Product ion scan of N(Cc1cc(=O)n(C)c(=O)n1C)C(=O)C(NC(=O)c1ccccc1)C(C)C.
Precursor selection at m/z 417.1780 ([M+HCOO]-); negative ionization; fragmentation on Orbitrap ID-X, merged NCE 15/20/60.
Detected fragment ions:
large (30-100%) at m/z 139.052 [C6H7N2O2-], 371.172 [C19H23N4O4-].
medium (5-30%) at m/z 41.998 [CNO-], 82.030.
small (0-5%) at m/z 111.057 [C5H7N2O-], 116.051 [C8H6N-], 120.046 [C7H6NO-], 141.067 [C6H9N2O2-], 153.067 [C7H9N2O2-], 160.041 [C9H6NO2-], 202.088 [C12H12NO2-].
